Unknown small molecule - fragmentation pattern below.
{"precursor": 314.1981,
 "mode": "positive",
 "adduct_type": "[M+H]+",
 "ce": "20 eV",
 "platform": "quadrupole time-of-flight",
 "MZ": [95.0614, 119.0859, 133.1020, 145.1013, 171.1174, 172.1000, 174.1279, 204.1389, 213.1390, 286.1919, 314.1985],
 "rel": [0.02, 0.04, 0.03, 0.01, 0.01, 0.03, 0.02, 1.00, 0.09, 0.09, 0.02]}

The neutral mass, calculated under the [M+H]+ assumption, is 314.1981 - 1.0073 = 313.1908 Da.
Considering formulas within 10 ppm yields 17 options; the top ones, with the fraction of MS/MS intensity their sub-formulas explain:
C17H23N5O +1.8 ppm, 99%
C14H24FN5O2 -1.9 ppm, 92%
C15H28N3O2P -3.5 ppm, 86%
C14H27N5OS -9.0 ppm, 82%
Given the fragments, C17H23N5O is the most plausible formula (+1.8 ppm; RDBE 9).
Major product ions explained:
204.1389 C13H18NO+, loss of C4H6N4
119.0859 C9H11+, loss of C8H13N5O
Fragment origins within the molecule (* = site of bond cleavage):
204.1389 *CN1CCOC(c2ccc(C)cc2C)C1
119.0859 *C(*)c1ccc(C)cc1C
Record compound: 4-[(1-cyclopropyl-1H-1,2,3,4-tetrazol-5-yl)methyl]-2-(2,4-dimethylphenyl)morpholine [C17H23N5O] Cc1ccc(C2CN(Cc3nnnn3C3CC3)CCO2)c(C)c1
